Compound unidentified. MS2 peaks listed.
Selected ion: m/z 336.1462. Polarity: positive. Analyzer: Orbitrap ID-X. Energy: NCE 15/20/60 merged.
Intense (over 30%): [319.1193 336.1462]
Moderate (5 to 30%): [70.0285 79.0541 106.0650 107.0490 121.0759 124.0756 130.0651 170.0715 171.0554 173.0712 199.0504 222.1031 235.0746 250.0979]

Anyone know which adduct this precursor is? [M+H]+. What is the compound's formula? C18H17N5O2. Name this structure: Lck inhibitor 2. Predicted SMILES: Cc1ccc(O)cc1Nc1ccnc(Nc2cccc(C(N)=O)c2)n1.
